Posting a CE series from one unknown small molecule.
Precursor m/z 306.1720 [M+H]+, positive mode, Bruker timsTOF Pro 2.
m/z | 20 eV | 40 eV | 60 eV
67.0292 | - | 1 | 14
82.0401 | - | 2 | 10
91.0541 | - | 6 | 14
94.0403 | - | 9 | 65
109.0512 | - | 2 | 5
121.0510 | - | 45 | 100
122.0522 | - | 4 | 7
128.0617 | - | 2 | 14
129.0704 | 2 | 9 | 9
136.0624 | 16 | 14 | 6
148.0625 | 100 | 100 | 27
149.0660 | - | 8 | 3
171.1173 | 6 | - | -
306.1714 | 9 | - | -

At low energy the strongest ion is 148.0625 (C6H6N5+), but at high energy 121.0510 (C5H5N4+) outgrows it.
{"fragments": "148.0625 C6H6N5+; 136.0624 C5H6N5+; 128.0617 C10H8+; 121.0510 C5H5N4+; 91.0541 C7H7+", "formula": "C18H19N5", "smiles": "C1CCCC12CN(c1nccn3cnnc13)C2c1ccccc1"}
